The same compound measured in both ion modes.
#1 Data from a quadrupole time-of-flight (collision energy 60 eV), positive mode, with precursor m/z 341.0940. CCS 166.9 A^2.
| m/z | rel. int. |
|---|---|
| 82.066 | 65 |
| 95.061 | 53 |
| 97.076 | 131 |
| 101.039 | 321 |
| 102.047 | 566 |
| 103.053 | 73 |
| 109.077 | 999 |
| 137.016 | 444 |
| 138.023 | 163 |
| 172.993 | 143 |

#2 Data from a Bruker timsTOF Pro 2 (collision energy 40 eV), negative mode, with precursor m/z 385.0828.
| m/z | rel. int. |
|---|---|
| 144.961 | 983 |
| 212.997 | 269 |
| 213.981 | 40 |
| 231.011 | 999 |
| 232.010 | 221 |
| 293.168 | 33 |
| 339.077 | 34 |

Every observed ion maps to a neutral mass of 340.0867 from 341.0940 as [M+H]+, 340.0846 from 385.0828 as [M+HCOO]-.
Empirical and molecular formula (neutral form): C15H18Cl2N4O
Peak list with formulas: from the [M+H]+ precursor, 172.993 C8H7Cl2+, 137.016 C8H6Cl+, 109.077 C6H9N2+, 102.047 C8H6+, 101.039 C8H5+
Q: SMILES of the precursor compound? CC(NC(=O)NCCc1ccnn1C)c1ccc(Cl)c(Cl)c1
